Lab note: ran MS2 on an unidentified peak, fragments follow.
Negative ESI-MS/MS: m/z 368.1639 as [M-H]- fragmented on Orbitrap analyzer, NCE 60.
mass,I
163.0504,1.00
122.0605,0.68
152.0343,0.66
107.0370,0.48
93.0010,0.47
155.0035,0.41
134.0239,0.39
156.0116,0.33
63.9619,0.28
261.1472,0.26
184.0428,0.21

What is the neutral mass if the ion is [M-H]-? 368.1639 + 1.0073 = 369.1712 Da.
For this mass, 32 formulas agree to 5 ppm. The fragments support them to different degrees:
C11H28N7O3PS -0.1 ppm, 73%
C17H27N3O4S -2.8 ppm, 100%
C13H23N9O2S +4.4 ppm, 87%
Most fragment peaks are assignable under C17H27N3O4S, so it is kept (-2.8 ppm, RDBE 6).
MS2 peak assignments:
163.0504 C8H7N2O2-, loss of C9H19NO2S
155.0035 C6H5NO2S-, loss of C11H21N2O2
122.0605 C7H8NO-, loss of C10H18N2O3S
107.0370 C6H5NO-, loss of C11H21N2O3S
93.0010 C2H5O2S-, loss of C15H21N3O2
Assign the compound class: Benzoic acids and derivatives
Final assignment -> amisulpride, C17H27N3O4S, CCN1CCCC1CNC(=O)c1cc(S(=O)(=O)CC)c(N)cc1OC
